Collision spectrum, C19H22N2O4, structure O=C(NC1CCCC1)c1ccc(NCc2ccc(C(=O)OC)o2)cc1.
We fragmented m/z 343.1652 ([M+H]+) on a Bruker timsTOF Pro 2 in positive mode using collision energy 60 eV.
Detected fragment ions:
Peak	mz	RelativeIntensity	Annotation
1	68.0263	5	C4H4O+
2	77.0391	2	C6H5+
3	79.0183	55	C5H3O+
4	81.0341	5	C5H5O+
5	83.0496	21	C5H7O+
6	91.0421	3	C6H5N+
7	92.0498	2	C6H6N+
8	96.0448	4	C5H6NO+
9	106.0654	10	C7H8N+
10	111.0444	100	C6H7O2+
11	117.0698	3
12	119.0370	6	C7H5NO+
13	120.0448	8	C7H6NO+
14	124.0399	6	C6H6NO2+
15	125.0240	3	C6H5O3+
16	127.0551	3
17	139.0395	90	C7H7O3+
18	143.0730	4	C10H9N+
19	144.0811	8	C10H10N+
20	149.0718	3	C8H9N2O+
Collision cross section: 183.9
